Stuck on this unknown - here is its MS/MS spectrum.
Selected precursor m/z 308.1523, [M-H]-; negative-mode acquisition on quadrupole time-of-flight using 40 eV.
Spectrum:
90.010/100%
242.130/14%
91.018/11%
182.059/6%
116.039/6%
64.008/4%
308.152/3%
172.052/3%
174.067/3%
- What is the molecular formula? C17H19N5O
- Proposed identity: 4-(5-amino-4-cyano-1H-pyrazol-1-yl)-N-(1-cyclopropylethyl)-N-methylbenzamide
- Elucidated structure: CC(C1CC1)N(C)C(=O)c1ccc(-n2ncc(C#N)c2N)cc1
